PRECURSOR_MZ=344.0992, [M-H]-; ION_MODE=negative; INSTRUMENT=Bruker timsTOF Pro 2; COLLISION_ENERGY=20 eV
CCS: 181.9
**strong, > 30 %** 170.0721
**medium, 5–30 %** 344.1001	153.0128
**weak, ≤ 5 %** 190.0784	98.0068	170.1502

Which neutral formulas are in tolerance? C10H24ClN5O2S2 (+1.4 ppm), C14H19NO9 (+1.4 ppm), C16H16FN5OS (+1.5 ppm), C18H17ClFN3O (+6.0 ppm); 72 CHNOPSFCl formulas within 10 ppm. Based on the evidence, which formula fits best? C16H16FN5OS. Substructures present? urea, benzene ring, pyrazole, thiazole, aryl fluoride. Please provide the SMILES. Cc1csc(CNC(=O)Nc2ccnn2Cc2ccccc2F)n1.
